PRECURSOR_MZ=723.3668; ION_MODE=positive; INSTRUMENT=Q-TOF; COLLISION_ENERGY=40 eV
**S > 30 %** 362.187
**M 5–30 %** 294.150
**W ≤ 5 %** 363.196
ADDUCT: [2M+H]+
NEUTRAL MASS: 361.1790
PRECURSOR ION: C44H47N6O4+
FRAGMENTS: 362.187 C22H24N3O2+, 294.150 C19H20NO2+
FORMULA: C22H23N3O2
RDBE: 13
GROUPS: amide, alcohol, benzene ring, pyrrolidine, imidazole
SMILES: O=C(c1ccc(Cn2ccnc2)cc1)N1CCC(CO)(c2ccccc2)C1
